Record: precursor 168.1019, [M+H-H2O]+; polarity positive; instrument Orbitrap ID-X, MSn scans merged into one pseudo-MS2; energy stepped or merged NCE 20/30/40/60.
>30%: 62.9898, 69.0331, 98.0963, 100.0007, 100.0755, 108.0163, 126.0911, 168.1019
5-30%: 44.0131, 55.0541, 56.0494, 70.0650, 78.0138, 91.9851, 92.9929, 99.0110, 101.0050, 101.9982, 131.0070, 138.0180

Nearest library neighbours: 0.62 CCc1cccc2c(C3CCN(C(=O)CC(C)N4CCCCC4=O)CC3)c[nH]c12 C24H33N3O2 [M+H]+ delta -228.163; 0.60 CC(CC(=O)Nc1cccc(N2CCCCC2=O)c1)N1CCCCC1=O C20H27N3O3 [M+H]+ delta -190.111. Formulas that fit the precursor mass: C9H15NO3 (0.0 ppm). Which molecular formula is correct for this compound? C9H15NO3. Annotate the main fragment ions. 126.0911 C7H12NO+; 100.0755 C5H10NO+; 98.0963 C6H12N+. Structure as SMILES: CC(CC(=O)O)N1CCCCC1=O. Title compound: 3-(2-oxopiperidin-1-yl)butanoic acid.
